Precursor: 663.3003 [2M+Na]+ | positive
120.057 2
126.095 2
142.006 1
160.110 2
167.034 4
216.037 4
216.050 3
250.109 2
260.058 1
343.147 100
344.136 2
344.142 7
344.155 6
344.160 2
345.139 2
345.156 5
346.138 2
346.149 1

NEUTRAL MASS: 320.1558
FORMULA: C17H24N2O2S
PRECURSOR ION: C34H48N4NaO4S2+
SMILES: CSCc1cccc(CNC(=O)N2C3CCC2CC(O)C3)c1
INSTRUMENT: Bruker timsTOF Pro 2
COLLISION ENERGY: 60 eV
CCS: 244.1
